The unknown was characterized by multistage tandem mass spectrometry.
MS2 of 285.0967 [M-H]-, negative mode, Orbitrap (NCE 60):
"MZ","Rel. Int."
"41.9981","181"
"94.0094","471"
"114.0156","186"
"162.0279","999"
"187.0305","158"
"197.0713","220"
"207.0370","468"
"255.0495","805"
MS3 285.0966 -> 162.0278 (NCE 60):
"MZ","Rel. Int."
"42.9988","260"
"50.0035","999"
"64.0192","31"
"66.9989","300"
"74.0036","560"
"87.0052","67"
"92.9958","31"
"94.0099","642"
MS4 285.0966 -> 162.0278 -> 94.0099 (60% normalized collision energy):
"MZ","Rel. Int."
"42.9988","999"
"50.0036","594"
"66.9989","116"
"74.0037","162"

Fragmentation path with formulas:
C12H12F3N4O- -(C7H9NO)-> C5H3F3N3-
Based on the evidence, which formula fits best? C12H13F3N4O. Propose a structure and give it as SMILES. CCC(C)C1=NN(c2ccc(C(F)(F)F)nn2)C(=O)C1.
